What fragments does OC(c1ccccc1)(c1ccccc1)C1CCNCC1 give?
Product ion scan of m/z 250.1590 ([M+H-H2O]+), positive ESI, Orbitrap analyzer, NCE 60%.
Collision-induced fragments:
44.0494, 9 (C2H6N+); 56.0494, 12 (C3H6N+); 82.0650, 12 (C5H8N+); 91.0540, 100 (C7H7+); 103.0542, 9 (C8H7+); 105.0697, 14 (C8H9+); 128.0620, 35 (C10H8+); 143.0855, 19 (C11H11+)
